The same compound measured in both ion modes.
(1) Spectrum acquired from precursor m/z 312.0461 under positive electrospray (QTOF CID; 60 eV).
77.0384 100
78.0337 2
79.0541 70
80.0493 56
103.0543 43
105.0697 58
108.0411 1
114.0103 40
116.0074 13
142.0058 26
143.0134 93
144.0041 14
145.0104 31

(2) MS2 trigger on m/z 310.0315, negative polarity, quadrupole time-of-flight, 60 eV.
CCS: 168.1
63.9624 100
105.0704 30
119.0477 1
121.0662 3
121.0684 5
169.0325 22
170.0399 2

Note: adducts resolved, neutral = 311.0388 from 312.0461 as [M+H]+, 311.0388 from 310.0315 as [M-H]-.
Question: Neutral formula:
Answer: C14H14ClNO3S
Question: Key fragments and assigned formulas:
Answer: from the [M-H]- precursor, 169.0325 C8H9O2S-; 105.0704 C8H9-; 63.9624 O2S-
Question: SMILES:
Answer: Cc1ccc(S(=O)(=O)Nc2cc(Cl)ccc2O)cc1C
Question: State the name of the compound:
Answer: N-(5-chloro-2-hydroxyphenyl)-3,4-dimethylbenzene-1-sulfonamide
